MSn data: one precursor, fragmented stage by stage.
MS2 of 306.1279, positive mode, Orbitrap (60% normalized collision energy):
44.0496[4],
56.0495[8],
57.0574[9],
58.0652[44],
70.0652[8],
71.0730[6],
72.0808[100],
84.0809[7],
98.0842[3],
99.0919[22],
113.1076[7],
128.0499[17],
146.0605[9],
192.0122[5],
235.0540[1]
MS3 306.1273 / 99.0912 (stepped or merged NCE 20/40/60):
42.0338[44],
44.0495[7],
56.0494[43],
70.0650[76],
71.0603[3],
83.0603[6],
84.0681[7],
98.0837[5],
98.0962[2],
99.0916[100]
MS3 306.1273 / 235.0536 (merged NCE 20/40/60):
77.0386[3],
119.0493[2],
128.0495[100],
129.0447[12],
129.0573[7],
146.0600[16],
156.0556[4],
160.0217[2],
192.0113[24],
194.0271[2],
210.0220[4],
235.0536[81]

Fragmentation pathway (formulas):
C15H20N3O2S+, minus C10H9NO2S gives C5H11N2+
C15H20N3O2S+, minus C4H9N gives C11H11N2O2S+
1. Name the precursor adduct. [M+H]+
2. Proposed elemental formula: C15H19N3O2S
3. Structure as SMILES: CCN1CCN(S(=O)(=O)c2cccc3cccnc23)CC1
